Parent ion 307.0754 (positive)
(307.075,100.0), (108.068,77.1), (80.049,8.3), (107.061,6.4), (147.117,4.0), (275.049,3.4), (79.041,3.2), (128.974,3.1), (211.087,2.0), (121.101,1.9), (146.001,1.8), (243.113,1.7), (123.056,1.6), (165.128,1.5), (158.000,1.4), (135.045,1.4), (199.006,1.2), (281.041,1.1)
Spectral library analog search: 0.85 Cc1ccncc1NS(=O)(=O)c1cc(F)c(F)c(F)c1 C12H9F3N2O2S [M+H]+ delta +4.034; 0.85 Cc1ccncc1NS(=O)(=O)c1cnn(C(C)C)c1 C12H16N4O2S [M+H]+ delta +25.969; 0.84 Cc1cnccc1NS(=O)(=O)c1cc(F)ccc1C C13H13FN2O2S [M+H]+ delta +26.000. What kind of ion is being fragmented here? [M+H]+. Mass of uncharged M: 306.0674. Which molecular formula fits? C14H14N2O4S. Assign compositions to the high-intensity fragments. 108.068 C6H8N2+; 107.061 C6H7N2+; 80.049 C5H6N+. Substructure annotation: ester; methoxy; sulfonamide; benzene ring; pyridine. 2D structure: COC(=O)c1cccc(S(=O)(=O)N(C)c2ccccn2)c1. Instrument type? Bruker timsTOF Pro 2. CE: 20 eV. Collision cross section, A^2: 164.9.
